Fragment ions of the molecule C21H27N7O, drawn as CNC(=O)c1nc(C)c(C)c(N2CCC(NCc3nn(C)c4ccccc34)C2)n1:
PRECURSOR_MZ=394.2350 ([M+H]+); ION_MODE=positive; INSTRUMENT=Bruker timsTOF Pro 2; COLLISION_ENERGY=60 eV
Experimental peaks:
91.055 18
117.058 5
118.066 22
145.077 100
Collision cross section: 200.8
